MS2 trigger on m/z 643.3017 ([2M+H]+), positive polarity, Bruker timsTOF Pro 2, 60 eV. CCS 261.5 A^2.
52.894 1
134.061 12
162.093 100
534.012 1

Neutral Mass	321.1477
Formula	C19H19N3O2
Groups	amide; pyridine
Smiles	O=C(NC1CCCOC1c1ccncc1)c1cc2ccccn2c1
Name	N-[(2R,3S)-2-(pyridin-4-yl)oxan-3-yl]indolizine-2-carboxamide
